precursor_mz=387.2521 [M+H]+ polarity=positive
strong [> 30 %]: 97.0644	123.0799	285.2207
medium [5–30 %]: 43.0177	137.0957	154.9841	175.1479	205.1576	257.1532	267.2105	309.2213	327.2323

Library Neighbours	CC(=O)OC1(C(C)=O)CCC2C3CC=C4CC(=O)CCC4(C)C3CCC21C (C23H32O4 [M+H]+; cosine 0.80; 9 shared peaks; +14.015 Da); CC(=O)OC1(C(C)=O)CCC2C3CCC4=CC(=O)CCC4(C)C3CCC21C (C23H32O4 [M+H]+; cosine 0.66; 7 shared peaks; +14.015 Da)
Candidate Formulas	C14H36Cl2N8 (+2.1 ppm), C15H33F3N6S (+2.3 ppm), C24H34O4 (-2.3 ppm); 20 CHNOPSFCl formulas within 5 ppm
Formula	C24H34O4
Fragments	285.2207 C20H29O+, 123.0799 C8H11O+, 97.0644 C6H9O+
Class	Pregnane steroids
Name	Medroxyprogesterone Acetate,(S)
Smiles	CC(=O)OC1(C(C)=O)CCC2C3CC(C)C4=CC(=O)CCC4(C)C3CCC21C
Instrument	Orbitrap ID-X
Collision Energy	NCE 30%
